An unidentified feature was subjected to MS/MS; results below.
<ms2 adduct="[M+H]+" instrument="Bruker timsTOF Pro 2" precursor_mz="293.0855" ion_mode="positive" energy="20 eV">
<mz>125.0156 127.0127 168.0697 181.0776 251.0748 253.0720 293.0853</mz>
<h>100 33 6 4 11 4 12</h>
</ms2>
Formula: C15H14ClFN2O
Smiles: CC(=O)Nc1cc(NCc2ccccc2Cl)ccc1F
